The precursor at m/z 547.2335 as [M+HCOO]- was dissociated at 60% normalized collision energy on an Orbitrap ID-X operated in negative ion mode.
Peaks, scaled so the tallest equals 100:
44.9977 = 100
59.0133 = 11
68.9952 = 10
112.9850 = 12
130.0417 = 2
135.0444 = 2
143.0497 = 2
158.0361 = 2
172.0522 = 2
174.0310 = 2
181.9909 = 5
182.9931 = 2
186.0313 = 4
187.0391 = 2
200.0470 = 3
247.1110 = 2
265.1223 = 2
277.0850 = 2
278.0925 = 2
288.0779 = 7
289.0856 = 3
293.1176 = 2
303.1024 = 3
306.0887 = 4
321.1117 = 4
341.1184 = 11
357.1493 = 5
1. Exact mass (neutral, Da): 502.2367
2. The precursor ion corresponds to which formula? C29H36FO9-
3. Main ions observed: 59.0133 C2H3O2-, 44.9977 CHO2-
4. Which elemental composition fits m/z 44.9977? CHO2-
5. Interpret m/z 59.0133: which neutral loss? C27H33FO7
6. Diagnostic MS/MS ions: 59.0133 = acetate or sugar cross-ring ion
7. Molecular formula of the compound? C28H35FO7
8. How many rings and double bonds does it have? 11
9. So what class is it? Lipids and lipid-like molecules > Steroids and steroid derivatives > Pregnane steroids
10. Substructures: ester; ketone; alcohol; steroid-type tetracycle
11. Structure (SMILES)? CC(=O)OCC(=O)C12OC3(CCCC3)OC1CC1C3CCC4=CC(=O)C=CC4(C)C3(F)C(O)CC12C
12. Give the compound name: amcinonide
